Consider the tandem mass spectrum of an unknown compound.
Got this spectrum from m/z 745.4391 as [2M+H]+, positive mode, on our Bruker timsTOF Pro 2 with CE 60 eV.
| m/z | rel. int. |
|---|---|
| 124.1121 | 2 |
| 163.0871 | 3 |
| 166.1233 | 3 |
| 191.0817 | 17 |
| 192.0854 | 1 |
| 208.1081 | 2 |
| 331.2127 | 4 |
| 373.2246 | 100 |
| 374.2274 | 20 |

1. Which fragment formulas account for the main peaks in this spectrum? 373.2246 C20H29N4O3+, 331.2127 C18H27N4O2+, 191.0817 C10H11N2O2+
2. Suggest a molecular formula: C20H28N4O3
3. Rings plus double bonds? 9
4. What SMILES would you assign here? CC(=O)N1CC2CCCC(NC(=O)c3cncc(N4CCOCC4)c3)C2C1
